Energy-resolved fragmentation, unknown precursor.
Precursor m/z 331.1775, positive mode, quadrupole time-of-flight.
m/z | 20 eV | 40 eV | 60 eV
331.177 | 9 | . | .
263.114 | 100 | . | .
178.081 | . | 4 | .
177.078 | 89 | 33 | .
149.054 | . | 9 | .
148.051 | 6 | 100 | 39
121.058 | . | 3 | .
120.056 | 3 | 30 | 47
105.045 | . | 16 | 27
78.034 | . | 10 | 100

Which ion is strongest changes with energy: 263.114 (C12H15N4O3+) at the low end, 78.034 (C5H4N+) at the high end.
Selected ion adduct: [M+H]+
What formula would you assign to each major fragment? 263.114 C12H15N4O3+; 177.078 C8H9N4O+; 148.051 C7H6N3O+; 120.056 C6H6N3+; 78.034 C5H4N+
From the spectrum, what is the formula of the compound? C17H22N4O3
Structure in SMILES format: CCC(OC1CCCC1)C(=O)NCc1nc(-c2ccccn2)no1
